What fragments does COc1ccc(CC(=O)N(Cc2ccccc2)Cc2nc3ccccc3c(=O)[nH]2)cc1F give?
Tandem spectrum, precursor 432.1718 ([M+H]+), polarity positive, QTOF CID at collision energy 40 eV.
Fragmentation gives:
large (>30%): 91.054 [C7H7+]
medium (5-30%): 266.129; 139.056 [C8H8FO+]; 147.056 [C8H7N2O+]; 120.081 [C8H10N+]; 174.067
small (<5%): 176.082 [C9H10N3O+]
Collision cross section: 192.6
